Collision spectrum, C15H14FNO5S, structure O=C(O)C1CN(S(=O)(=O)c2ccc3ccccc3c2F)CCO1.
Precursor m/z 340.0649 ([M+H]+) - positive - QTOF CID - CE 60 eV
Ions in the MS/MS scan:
over 30%: [125.0389 [C10H5+] / 145.0452 [C10H6F+]]
5 to 30%: [133.0453]
up to 5%: [84.0445 [C4H6NO+] / 99.0235 / 165.0166 [C9H6FS+] / 173.0509]
CCS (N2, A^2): 167.6
